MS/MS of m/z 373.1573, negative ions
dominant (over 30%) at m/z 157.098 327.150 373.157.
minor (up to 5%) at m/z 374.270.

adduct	[M+HCOO]-
neutral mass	328.1598
candidate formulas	C13H29ClN2O3S (+1.1 ppm), C16H22F2N2O3 (-2.3 ppm), C9H19F3N8O2 (+2.4 ppm), C12H26FN2O5P (+8.4 ppm); 41 CHNOPSFCl formulas within 10 ppm
formula	C16H22F2N2O3
precursor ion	C17H23F2N2O5-
smiles	O=C(NCCc1ccc(OC(F)F)cc1)NCC1CCCC1O
instrument	Bruker timsTOF Pro 2
collision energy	20 eV
ccs	192.1
